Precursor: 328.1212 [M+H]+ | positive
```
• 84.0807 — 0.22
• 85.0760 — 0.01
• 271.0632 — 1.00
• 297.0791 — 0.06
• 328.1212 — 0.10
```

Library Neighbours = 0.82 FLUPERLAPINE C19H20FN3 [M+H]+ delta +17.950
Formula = C18H18ClN3O
Class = Dibenzoxazepines
Smiles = CN1CCN(C2=Nc3ccccc3Oc3ccc(Cl)cc32)CC1
Name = loxapine
Instrument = Orbitrap ID-X
Collision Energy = NCE 30%
